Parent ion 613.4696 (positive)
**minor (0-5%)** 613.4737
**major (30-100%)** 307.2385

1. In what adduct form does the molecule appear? [2M+H]+
2. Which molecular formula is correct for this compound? C18H30N2O2
3. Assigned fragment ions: 307.2385 C18H31N2O2+
4. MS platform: Bruker timsTOF Pro 2
5. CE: 20 eV
6. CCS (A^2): 253.1
